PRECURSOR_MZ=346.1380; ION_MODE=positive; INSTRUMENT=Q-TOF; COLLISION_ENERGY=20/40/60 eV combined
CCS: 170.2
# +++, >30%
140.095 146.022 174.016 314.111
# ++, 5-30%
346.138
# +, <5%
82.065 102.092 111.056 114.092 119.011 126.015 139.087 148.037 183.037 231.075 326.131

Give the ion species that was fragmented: [M+H]+
Neutral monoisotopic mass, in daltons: 345.1300
Which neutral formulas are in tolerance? C15H18F3N3O3 (+2.0 ppm), C11H25FN3O4PS (+5.7 ppm), C9H21ClFN7O4 (-5.9 ppm); 67 CHNOPSFCl formulas within 10 ppm
MolecularFormula: C15H18F3N3O3
SMILES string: COCCN1CCCN(C(=O)c2ccncc2C(F)(F)F)CC1=O
What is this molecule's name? 1-(2-methoxyethyl)-4-[3-(trifluoromethyl)pyridine-4-carbonyl]-1,4-diazepan-2-one
